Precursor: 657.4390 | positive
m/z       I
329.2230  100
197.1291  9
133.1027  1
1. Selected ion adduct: [2M+H]+
2. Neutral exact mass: 328.2151
3. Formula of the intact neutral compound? C20H28N2O2
4. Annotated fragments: 329.2230 C20H29N2O2+, 197.1291 C10H17N2O2+
5. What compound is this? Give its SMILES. Cc1cccc(C(C)NC(=O)NCC23CC2COC32CCC2)c1C
6. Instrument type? Bruker timsTOF Pro 2
7. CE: 20 eV
8. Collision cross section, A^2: 265.7
